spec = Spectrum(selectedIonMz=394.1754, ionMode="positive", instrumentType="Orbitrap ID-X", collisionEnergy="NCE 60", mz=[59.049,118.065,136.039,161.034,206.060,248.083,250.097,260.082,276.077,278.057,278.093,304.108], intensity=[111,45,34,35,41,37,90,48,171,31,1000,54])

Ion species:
[M+H]+
Anyone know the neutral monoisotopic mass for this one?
393.1689
Elemental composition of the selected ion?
C22H24N3O4+
Major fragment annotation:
304.108 C18H14N3O2+; 278.093 C16H12N3O2+; 276.077 C16H10N3O2+; 260.082 C16H10N3O+; 250.097 C15H12N3O+; 118.065 C8H8N+; 59.049 C3H7O+
The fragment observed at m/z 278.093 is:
C16H12N3O2+
Loss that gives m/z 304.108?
C4H10O2
Elemental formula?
C22H23N3O4
Anyone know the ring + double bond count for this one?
13
Into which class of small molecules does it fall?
Organoheterocyclic compounds > Diazanaphthalenes > Benzodiazines
Substructure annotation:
methoxy, aniline nitrogen, benzene ring, pyrimidine, alkyne
Structure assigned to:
Erlotinib
What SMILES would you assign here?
C#Cc1cccc(Nc2ncnc3cc(OCCOC)c(OCCOC)cc23)c1
